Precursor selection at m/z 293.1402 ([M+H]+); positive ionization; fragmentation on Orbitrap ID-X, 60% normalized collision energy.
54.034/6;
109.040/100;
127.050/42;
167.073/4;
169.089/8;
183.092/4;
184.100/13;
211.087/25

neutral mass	292.1324
formula	C17H16N4O
smiles	Cn1ccc(C(=O)Nc2ccc(Cc3ccncc3)cc2)n1
